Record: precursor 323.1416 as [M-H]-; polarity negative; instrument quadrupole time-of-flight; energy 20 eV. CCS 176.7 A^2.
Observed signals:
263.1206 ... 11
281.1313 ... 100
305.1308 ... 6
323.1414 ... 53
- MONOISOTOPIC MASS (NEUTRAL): 324.1485
- Losses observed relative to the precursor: H2O (water) to 305.1308, C2H2O (ketene) to 281.1313
- Formula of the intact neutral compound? C16H21FN2O4
- DBE: 7
- Structure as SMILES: COCc1cc(CNC(=O)C2CC(O)CN2C(C)=O)ccc1F
